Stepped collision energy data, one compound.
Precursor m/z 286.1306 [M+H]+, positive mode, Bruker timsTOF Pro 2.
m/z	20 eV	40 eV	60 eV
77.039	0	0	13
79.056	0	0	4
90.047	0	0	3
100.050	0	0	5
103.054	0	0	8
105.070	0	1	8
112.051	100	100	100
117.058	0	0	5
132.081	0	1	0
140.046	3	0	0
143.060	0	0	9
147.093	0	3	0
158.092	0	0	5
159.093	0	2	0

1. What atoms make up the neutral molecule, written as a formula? C14H15N5O2
2. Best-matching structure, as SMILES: CCc1ccc(-c2noc(Cn3ncn(C)c3=O)n2)cc1
3. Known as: 1-{[3-(4-ethylphenyl)-1,2,4-oxadiazol-5-yl]methyl}-4-methyl-4,5-dihydro-1H-1,2,4-triazol-5-one
